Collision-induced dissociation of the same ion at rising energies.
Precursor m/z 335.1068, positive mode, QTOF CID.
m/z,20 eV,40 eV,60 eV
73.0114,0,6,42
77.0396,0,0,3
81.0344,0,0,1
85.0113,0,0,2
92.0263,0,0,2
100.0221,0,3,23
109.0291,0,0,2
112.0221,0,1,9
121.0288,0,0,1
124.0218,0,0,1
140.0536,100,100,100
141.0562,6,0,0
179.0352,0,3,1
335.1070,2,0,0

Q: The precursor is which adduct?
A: [M+H]+
Q: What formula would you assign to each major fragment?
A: 140.0536 C7H10NS+, 100.0221 C4H6NS+
Q: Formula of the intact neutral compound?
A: C16H18N2O4S
Q: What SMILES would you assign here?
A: Cc1cnc(C(C)(C)NC(=O)c2cccc(OCC(=O)O)c2)s1
